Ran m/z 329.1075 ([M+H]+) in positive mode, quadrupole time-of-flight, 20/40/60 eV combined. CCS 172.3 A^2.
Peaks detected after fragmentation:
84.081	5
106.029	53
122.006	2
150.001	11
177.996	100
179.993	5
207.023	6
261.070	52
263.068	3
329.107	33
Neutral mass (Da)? 328.0994
Q: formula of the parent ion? C16H17N4O2S+
What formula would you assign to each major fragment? 261.070 C13H13N2O2S+, 207.023 C9H7N2O2S+, 177.996 C8H4NO2S+, 150.001 C7H4NOS+, 84.081 C5H10N+
Give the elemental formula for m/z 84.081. C5H10N+
Fragment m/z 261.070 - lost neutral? C3H4N2
Motif-indicating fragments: 84.081 = tetrahydropyridinium (piperidine type)
Suggest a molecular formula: C16H16N4O2S
Unsaturation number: 11
Substructures: amide; piperidine; furan; pyrazole; thiazole
Please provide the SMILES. O=C(c1csc(-c2ccco2)n1)N1CCCC(n2cccn2)C1
